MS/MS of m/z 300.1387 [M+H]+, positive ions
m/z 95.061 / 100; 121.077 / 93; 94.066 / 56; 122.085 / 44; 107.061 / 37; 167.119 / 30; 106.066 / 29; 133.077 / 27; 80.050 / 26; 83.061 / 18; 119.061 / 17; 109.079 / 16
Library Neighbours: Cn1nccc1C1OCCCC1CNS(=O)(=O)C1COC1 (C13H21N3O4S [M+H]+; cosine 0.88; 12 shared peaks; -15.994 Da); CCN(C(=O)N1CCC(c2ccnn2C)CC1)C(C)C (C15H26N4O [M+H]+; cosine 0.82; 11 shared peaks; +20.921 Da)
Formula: C13H21N3O3S
Precursor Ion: C13H22N3O3S+
Groups: sulfonamide; pyrazole
Smiles: Cn1nccc1C1OCCCC1CNS(=O)(=O)C1CC1
Instrument: Bruker timsTOF Pro 2
Collision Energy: 60 eV
Ccs: 163.8
